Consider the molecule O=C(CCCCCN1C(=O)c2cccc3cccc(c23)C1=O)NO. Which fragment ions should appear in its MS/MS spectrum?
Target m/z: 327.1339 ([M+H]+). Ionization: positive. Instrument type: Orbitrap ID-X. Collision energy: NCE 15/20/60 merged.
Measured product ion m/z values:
69.070 [5%]; 79.054 [6%]; 96.081 [18%]; 155.049 [7%]; 170.060 [6%]; 180.045 [78%]; 198.055 [33%]; 210.056 [23%]; 228.066 [15%]; 266.118 [13%]; 276.102 [13%]; 294.113 [100%]; 327.134 [8%]
